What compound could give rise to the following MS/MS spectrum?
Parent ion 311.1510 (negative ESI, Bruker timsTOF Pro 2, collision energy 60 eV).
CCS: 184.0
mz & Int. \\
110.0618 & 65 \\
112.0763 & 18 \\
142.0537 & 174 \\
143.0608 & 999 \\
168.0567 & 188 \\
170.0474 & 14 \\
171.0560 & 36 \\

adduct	[M-H]-
formula	C17H20N4O2
groups	amide; benzene ring; imidazole
smiles	NC(=O)C1(CNC(=O)c2c[nH]c(-c3ccccc3)n2)CCCC1
